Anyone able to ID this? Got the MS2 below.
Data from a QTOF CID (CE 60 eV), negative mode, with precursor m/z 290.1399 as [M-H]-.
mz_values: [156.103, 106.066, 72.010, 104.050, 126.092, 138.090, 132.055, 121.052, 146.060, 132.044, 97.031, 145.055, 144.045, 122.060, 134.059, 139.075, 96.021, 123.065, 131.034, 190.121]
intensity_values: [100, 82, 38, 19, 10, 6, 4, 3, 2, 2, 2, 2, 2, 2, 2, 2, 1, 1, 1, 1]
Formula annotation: C16H21NO4. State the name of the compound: rac-2-methyl-5-[(2R,3R)-3-(propan-2-yl)oxolane-2-amido]benzoic acid. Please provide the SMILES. Cc1ccc(NC(=O)C2OCCC2C(C)C)cc1C(=O)O.
